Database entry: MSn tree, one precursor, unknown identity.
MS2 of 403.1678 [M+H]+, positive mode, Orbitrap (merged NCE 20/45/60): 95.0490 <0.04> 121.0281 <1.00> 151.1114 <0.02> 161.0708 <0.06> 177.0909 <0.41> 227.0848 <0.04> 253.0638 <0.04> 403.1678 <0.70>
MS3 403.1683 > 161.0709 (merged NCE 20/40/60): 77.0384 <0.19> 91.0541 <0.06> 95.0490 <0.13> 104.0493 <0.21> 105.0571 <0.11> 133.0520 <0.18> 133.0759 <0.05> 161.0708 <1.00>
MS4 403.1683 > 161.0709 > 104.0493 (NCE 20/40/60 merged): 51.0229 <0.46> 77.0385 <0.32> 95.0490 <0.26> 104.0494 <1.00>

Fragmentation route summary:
C21H27N2O4S+ -(C12H18O3S)-> C9H9N2O+ -(C2H3NO)-> C7H6N+
Formula: C21H26N2O4S
Smiles: CCCCOc1ccc(C(=O)Nc2cc(N3CCCS3(=O)=O)ccc2C)cc1
